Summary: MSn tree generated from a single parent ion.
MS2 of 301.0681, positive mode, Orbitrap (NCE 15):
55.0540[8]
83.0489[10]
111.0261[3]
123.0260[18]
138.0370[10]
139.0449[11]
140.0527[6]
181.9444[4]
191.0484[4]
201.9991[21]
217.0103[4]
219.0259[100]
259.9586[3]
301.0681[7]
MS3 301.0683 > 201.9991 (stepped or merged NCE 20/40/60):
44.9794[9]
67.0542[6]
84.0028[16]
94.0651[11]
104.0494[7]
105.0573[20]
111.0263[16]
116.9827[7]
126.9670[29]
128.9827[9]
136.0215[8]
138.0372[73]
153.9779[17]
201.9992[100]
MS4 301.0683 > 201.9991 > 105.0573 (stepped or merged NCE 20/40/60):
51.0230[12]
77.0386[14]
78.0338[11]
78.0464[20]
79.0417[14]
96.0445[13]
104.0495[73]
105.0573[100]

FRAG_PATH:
C12H17N2O3S2+ -(C5H9NO)-> C7H8NO2S2+
{"adduct": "[M+H]+", "formula": "C12H16N2O3S2", "smiles": "O=C(CC1CC1)NS(=O)(=O)N1CCc2sccc2C1"}
